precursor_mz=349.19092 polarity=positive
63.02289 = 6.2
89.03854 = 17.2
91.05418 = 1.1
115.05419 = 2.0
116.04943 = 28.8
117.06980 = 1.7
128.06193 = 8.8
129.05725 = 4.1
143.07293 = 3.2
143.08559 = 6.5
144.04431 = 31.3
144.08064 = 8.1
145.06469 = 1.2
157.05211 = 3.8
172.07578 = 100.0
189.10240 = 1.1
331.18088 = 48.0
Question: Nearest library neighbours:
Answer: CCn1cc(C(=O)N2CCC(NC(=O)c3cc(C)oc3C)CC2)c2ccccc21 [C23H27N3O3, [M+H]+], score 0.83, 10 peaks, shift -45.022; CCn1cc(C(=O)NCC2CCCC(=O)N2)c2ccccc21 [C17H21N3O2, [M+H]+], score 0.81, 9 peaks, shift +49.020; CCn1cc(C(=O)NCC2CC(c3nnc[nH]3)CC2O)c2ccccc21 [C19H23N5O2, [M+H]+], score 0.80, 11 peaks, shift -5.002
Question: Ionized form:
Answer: [M+H]+
Question: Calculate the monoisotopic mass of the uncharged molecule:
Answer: 348.1838
Question: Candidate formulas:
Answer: C22H24N2O2 (-0.4 ppm), C15H29F4O2P (-1.4 ppm), C15H21FN8O (+4.0 ppm), C11H27ClF2N6O2 (-4.5 ppm); 20 CHNOPSFCl formulas within 5 ppm
Question: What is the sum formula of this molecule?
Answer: C22H24N2O2
Question: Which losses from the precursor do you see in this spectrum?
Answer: H2O (water) to 331.18088
Question: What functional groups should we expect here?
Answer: amide; alcohol; benzene ring; indole
Question: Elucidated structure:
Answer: c1ccc(C(O)C2(CNC(=O)c3cn(CC)c4ccccc34)CC2)cc1
Question: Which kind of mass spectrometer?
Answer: Orbitrap ID-X, MSn scans merged into one pseudo-MS2
Question: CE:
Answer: stepped or merged NCE 15/20/40/60
